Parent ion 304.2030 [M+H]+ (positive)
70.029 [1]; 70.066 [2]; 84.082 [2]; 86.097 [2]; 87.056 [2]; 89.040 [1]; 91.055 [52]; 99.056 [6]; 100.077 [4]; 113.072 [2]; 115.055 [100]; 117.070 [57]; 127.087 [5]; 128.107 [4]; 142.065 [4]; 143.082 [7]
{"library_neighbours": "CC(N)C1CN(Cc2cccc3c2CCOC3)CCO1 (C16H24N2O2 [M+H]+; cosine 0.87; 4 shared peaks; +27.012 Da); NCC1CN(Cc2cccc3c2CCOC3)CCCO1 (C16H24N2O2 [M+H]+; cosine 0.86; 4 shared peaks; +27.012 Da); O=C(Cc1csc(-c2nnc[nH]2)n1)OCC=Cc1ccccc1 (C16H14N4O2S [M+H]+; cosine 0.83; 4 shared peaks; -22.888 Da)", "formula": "C17H25N3O2", "rdbe": "7", "groups": "tertiary amine, urea, benzene ring", "smiles": "N1(CCNC(=O)NCC2Cc3ccccc32)CCCOCC1", "instrument": "Bruker timsTOF Pro 2", "collision_energy": "60 eV"}
